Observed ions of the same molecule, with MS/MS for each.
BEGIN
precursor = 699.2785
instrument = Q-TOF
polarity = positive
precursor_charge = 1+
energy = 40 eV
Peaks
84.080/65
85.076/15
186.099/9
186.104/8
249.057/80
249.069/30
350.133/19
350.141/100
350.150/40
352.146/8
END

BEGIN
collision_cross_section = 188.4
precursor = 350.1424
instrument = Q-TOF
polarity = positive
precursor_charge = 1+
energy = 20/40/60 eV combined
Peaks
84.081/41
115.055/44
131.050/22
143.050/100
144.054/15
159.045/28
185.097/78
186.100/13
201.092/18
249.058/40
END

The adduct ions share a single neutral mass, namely 349.1356 from 699.2785 as [2M+H]+; 349.1351 from 350.1424 as [M+H]+.
1. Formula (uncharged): C18H23NO4S
2. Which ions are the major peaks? from the [M+H]+ precursor, 249.058 C13H13O3S+; 185.097 C13H13O+; 143.050 C10H7O+; 115.055 C9H7+; 84.081 C5H10N+
3. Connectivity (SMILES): CCCOc1ccc2cc(S(=O)(=O)NCC3CCCO3)ccc2c1
